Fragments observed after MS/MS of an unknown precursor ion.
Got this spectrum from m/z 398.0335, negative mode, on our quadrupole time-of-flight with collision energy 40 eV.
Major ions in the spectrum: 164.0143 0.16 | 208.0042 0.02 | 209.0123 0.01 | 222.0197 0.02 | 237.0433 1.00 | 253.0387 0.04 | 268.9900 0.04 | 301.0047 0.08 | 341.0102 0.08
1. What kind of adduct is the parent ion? [M-H]-
2. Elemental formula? C14H14ClN5O5S
3. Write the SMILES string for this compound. CCOC(=O)c1c(Cl)c2ncc(S(=O)(=O)Nc3noc(C)n3)cc2n1C
